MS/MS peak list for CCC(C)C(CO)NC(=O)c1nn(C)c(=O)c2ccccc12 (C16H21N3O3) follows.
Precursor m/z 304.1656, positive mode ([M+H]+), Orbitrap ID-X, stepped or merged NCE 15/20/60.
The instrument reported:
Intense (> 30 %) | 55.0540 83.0853 100.1119 130.0284 159.0549 205.0608 286.1556 304.1658
Moderate (5–30 %) | 131.0600 186.0661 204.0767
